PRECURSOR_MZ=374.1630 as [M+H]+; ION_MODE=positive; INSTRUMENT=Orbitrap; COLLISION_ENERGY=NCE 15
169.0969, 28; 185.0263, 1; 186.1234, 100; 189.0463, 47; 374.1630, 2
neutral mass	373.1557
formula	C20H24ClN3O2
fragments	189.0463 C12H10Cl+, 186.1234 C8H16N3O2+, 169.0969 C8H13N2O2+
rdbe	10
groups	amide; urea; benzene ring; piperidine; aryl chloride
smiles	CNC(=O)C1CCCN(C(=O)NC(C)c2ccc(Cl)c3ccccc23)C1
